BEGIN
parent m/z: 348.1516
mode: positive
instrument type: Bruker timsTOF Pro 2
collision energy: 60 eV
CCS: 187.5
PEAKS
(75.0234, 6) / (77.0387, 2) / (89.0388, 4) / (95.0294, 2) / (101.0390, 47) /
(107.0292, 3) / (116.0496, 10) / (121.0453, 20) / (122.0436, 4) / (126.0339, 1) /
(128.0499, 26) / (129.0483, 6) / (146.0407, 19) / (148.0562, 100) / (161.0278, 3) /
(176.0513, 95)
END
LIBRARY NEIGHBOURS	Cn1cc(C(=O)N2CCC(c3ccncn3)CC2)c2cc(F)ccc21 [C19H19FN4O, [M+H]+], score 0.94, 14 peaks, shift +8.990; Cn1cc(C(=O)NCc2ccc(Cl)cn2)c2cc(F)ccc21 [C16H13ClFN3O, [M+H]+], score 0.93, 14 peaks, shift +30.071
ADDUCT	[M+H]+
CANDIDATE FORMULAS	C21H18FN3O (+2.7 ppm), C10H27Cl2N7S (+5.1 ppm), C10H18FN9O4 (-6.5 ppm), C8H23ClFN9OS (+7.0 ppm); 61 CHNOPSFCl formulas within 10 ppm
FORMULA	C21H18FN3O
DIAGNOSTIC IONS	77.0387 = phenyl
SMILES	Cn1cc(C(=O)N(Cc2ccc(C#N)cc2)C2CC2)c2cc(F)ccc21
NAME	N-[(4-cyanophenyl)methyl]-N-cyclopropyl-5-fluoro-1-methyl-1H-indole-3-carboxamide
